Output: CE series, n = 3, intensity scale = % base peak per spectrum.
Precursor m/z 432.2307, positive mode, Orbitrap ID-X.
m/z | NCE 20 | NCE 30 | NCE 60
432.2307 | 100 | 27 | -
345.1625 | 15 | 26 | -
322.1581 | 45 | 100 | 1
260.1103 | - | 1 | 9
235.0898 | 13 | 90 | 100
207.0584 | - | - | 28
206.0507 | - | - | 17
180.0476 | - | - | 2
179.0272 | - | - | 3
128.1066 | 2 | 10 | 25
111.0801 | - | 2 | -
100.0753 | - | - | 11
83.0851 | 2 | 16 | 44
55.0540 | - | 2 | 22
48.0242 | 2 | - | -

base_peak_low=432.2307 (C23H34N3O3S+); base_peak_high=235.0898 (C12H15N2OS+)
Which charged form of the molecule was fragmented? [M+H]+
Formula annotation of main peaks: 345.1625 C19H25N2O2S+, 322.1581 C16H24N3O2S+, 235.0898 C12H15N2OS+, 207.0584 C10H11N2OS+, 206.0507 C10H10N2OS+, 128.1066 C7H14NO+, 100.0753 C5H10NO+, 83.0851 C6H11+
Formula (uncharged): C23H33N3O3S
Proposed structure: CCOc1cccc2sc(N(CCCN3CCOCC3)C(=O)C3CCCCC3)nc12
